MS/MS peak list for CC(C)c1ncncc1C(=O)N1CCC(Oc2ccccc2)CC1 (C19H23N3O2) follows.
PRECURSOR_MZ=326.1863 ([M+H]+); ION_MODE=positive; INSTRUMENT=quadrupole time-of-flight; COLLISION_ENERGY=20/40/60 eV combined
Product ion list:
67.0545(4%) = C5H7+ | 77.0385(4%) = C6H5+ | 79.0544(4%) = C6H7+ | 82.0652(11%) = C5H8N+ | 84.0809(13%) = C5H10N+ | 94.0654(11%) = C6H8N+ | 96.0812(6%) = C6H10N+ | 107.0607(7%) = C6H7N2+ | 121.0765(9%) = C7H9N2+ | 122.0607(3%) |
123.0922(5%) = C7H11N2+ | 124.0761(8%) | 131.0608(4%) = C8H7N2+ | 149.0716(43%) = C8H9N2O+ | 151.0870(18%) = C8H11N2O+ | 176.1075(7%) = C11H14NO+ | 178.1232(26%) = C11H16NO+ | 232.1449(5%) = C13H18N3O+ | 298.1915(3%) = C18H24N3O+ | 326.1869(100%) = C19H24N3O2+
CCS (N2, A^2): 185.9
